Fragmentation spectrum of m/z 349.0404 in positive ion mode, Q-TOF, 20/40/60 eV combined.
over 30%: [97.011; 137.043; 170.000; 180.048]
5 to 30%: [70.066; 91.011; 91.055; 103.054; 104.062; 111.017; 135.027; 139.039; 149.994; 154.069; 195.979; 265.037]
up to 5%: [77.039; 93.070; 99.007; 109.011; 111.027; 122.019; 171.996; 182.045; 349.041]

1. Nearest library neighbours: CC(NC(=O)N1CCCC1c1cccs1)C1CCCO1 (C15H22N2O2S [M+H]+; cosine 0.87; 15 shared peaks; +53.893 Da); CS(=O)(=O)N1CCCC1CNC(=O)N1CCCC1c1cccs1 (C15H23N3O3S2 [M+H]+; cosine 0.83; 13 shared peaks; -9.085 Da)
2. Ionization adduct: [M+H]+
3. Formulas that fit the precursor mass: C12H11F3N4OS2 (+1.4 ppm), C15H5FN8S (-3.1 ppm), C21H10ClFO2 (-6.4 ppm), C13H14Cl2F4O2 (+7.0 ppm); 132 CHNOPSFCl formulas within 10 ppm
4. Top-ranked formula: C12H11F3N4OS2
5. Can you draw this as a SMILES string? O=C(Nc1nnc(C(F)(F)F)s1)N1CCCC1c1cccs1
